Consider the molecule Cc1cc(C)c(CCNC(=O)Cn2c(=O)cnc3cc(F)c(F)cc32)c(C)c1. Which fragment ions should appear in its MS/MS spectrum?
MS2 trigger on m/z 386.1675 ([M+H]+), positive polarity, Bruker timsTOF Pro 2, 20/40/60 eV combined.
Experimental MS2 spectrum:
[113.020,2]
[119.086,5] "C9H11+"
[140.031,9]
[145.102,3] "C11H13+"
[147.118,59]
[164.144,15]
[167.042,100] "C8H5F2N2+"
[195.037,21] "C9H5F2N2O+"
[223.032,58] "C10H5F2N2O2+"
CCS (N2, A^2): 180.8
